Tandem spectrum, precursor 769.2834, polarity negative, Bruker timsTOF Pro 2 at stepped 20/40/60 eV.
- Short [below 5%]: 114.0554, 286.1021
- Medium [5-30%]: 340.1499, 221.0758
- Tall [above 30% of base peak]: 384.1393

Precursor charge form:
[2M-H]-
Formula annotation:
C20H23N3O3S
Proposed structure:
O=C(O)C1CCN(C(=O)C2CN(Cc3ccccc3)CC2c2nccs2)C1
